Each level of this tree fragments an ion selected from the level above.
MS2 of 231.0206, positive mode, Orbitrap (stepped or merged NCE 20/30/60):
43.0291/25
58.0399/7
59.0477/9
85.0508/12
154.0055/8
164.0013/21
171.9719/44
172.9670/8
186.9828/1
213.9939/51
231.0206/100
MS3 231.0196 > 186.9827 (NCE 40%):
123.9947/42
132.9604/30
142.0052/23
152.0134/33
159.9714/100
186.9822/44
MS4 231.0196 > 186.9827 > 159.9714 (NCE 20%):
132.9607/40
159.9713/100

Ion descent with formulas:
C8H9Cl2N4+ -(CH4N2)-> C7H5Cl2N2+ -(CHN)-> C6H4Cl2N+
1. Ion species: [M+H]+
2. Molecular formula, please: C8H8Cl2N4
3. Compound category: Benzenoids > Benzene and substituted derivatives > Halobenzenes
4. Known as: guanabenz
5. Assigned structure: NC(N)=NN=Cc1c(Cl)cccc1Cl
